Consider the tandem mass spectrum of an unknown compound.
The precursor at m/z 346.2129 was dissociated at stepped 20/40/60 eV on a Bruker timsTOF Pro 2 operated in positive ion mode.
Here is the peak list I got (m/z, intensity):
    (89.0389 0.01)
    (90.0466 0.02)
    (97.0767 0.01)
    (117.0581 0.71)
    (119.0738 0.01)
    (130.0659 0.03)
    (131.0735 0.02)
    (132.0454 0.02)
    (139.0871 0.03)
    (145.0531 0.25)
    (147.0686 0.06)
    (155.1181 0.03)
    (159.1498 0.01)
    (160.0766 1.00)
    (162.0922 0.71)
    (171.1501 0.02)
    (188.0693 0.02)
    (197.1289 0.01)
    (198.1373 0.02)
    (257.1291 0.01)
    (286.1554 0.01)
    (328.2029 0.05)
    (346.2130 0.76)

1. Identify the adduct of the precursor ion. [M+H]+
2. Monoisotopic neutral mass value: 345.2052
3. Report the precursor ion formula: C19H28N3O3+
4. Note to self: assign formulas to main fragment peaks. 162.0922 C10H12NO+; 160.0766 C10H10NO+; 117.0581 C8H7N+
5. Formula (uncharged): C19H27N3O3
6. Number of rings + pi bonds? 8
7. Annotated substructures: amide; alcohol; methoxy; tertiary amine; benzene ring; indole; piperazine
8. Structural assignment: CCC(O)CN1CCN(C(=O)Cn2ccc3cc(OC)ccc32)CC1
9. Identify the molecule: 1-[4-(2-hydroxybutyl)piperazin-1-yl]-2-(5-methoxy-1H-indol-1-yl)ethan-1-one
